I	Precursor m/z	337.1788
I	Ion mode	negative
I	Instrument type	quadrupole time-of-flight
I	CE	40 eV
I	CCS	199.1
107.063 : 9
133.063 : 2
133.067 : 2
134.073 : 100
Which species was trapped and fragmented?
[M-H]-
Which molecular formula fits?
C18H22N6O
Interpreted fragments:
134.073 C7H8N3-, 107.063 C6H7N2-
SMILES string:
C1CCN(c2ccc(CNC(=O)Nc3cnc(C4CC4)nc3)cn2)C1
Which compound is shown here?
1-(2-cyclopropylpyrimidin-5-yl)-3-{[6-(pyrrolidin-1-yl)pyridin-3-yl]methyl}urea
